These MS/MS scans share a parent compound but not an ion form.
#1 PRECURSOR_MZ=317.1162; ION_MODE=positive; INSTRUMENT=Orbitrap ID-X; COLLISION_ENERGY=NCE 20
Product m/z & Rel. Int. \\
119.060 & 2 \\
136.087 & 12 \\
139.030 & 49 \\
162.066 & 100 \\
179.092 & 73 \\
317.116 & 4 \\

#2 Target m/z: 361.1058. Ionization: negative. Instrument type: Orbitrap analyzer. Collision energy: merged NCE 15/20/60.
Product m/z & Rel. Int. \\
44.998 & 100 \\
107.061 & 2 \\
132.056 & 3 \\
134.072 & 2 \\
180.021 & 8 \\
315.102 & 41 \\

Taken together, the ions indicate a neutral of 316.1089 from 317.1162 as [M+H]+; 316.1076 from 361.1058 as [M+HCOO]-.
1. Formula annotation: C16H17ClN4O
2. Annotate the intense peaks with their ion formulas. from the [M+H]+ precursor, 179.092 C8H11N4O+, 162.066 C8H8N3O+, 139.030 C8H8Cl+, 136.087 C7H10N3+
3. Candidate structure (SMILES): N(C(=O)N1CCc2nccnc2C1)C(C)c1cccc(Cl)c1
